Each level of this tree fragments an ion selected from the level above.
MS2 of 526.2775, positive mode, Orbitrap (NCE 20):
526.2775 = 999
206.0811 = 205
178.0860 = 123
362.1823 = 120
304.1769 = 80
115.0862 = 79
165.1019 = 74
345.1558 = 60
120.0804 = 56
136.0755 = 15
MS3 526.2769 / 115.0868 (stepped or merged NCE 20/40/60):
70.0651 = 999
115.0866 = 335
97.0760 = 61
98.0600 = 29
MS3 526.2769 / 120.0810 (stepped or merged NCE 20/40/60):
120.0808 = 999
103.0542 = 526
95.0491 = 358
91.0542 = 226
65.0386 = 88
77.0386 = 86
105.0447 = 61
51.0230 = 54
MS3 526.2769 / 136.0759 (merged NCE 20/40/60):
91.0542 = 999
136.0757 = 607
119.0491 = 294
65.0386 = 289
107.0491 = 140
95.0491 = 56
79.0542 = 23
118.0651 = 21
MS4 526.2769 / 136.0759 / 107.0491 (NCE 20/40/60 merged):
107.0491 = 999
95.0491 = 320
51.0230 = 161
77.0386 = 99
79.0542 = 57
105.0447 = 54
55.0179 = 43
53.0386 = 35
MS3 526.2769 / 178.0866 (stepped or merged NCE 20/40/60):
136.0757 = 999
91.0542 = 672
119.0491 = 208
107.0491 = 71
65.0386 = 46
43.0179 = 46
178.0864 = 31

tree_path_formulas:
C26H36N7O5+, minus C18H26N6O5 gives C8H10N+
C26H36N7O5+, minus C18H26N6O4 gives C8H10NO+, minus CH3N gives C7H7O+
C26H36N7O5+, minus C16H24N6O3 gives C10H12NO2+
Determine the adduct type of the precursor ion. [M+H]+
Assigned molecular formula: C26H35N7O5
Any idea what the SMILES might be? CC(=O)NC(Cc1ccc(O)cc1)C(=O)NC(CCCN=C(N)N)C(=O)NC(Cc1ccccc1)C(N)=O
What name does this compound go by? DTP3
